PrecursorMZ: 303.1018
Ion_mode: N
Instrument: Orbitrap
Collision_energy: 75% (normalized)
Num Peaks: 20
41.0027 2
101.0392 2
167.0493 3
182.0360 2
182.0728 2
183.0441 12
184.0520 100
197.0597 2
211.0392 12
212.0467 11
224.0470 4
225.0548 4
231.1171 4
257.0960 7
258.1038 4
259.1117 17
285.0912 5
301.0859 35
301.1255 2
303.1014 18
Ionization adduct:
[M-H]-
MS2 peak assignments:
259.1117 C19H15O-; 184.0520 C12H8O2-; 183.0441 C12H7O2-
Deduce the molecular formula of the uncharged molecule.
C20H16O3
Contained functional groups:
ketone, phenol, benzene ring
Can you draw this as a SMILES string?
O=C1CCc2cccc3c(O)c(Cc4ccccc4)c(O)c1c23
